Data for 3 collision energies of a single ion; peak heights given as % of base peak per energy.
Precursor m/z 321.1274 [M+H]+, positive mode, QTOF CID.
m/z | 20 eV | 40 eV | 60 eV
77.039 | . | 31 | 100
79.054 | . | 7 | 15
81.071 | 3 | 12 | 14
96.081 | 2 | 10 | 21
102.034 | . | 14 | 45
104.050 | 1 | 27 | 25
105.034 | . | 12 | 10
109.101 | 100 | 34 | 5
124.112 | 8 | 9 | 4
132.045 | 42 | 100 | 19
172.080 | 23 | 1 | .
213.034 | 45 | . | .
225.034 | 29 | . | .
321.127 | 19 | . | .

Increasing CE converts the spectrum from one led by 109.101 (C8H13+) to one led by 77.039 (C6H5+).
FRAGMENTS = 225.034 C9H9N2O3S+; 172.080 C8H14NOS+; 132.045 C8H6NO+; 109.101 C8H13+; 104.050 C7H6N+; 102.034 C7H4N+; 96.081 C6H10N+; 81.071 C6H9+
FORMULA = C16H20N2O3S
SMILES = O=S(=O)(Cc1noc2ccccc12)N1CCCC1C1CCC1
